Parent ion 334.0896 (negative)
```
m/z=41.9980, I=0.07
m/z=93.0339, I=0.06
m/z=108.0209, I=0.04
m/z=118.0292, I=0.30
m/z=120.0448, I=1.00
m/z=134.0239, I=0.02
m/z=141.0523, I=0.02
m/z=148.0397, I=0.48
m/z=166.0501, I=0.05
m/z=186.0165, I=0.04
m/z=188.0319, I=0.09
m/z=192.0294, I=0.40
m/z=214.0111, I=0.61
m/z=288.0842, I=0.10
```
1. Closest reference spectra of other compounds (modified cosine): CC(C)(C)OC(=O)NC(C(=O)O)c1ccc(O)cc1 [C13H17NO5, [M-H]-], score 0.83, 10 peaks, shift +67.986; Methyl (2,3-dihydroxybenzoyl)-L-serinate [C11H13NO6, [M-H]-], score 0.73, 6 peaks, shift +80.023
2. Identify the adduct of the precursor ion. [M+HCOO]-
3. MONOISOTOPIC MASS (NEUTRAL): 289.0926
4. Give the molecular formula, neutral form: C13H14F3NO3
5. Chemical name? tert-Butyl (3-formyl-5-(trifluoromethyl)phenyl)carbamate
6. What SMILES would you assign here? c1c(C=O)cc(C(F)(F)F)cc1NC(=O)OC(C)(C)C
7. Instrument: Orbitrap ID-X
8. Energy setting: 30% (normalized)
